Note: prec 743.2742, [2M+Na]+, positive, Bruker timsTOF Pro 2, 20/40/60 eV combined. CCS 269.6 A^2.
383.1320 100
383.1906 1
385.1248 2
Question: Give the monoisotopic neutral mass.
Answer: 360.1420
Question: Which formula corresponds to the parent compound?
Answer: C18H21FN4OS
Question: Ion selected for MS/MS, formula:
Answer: C36H42F2N8NaO2S2+
Question: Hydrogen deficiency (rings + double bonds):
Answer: 10
